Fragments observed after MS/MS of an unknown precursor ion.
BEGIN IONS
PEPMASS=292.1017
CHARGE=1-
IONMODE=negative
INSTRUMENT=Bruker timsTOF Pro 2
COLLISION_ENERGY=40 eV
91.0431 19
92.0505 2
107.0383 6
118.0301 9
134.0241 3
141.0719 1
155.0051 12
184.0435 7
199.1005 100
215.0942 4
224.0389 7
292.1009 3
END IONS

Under [M-H]-, neutral M equals 292.1017 + 1.0073 = 293.1090 Da.
Of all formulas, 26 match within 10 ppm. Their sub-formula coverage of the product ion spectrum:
C13H13F2N5O +0.5 ppm, 96%
C15H19NO3S +1.4 ppm, 100%
C10H14F3N5O2 -3.4 ppm, 96%
C9H20N5O2PS +4.9 ppm, 100%
C8H16FN7O2S +6.7 ppm, 100%
Equal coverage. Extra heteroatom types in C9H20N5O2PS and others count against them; C15H19NO3S stands (+1.4 ppm, RDBE 7).
My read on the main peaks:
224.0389 C10H10NO3S-, loss of C5H8
199.1005 C13H13NO-, loss of C2H5O2S
184.0435 C8H10NO2S-, loss of C7H8O
155.0051 C6H5NO2S-, loss of C9H13O
118.0301 C7H4NO-, loss of C8H14O2S
107.0383 C6H5NO-, loss of C9H13O2S
91.0431 C6H5N-, loss of C9H13O3S
Our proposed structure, CCS(=O)(=O)c1ccc(NC(=O)CC2C=CCC2)cc1, matches the formula C15H19NO3S.
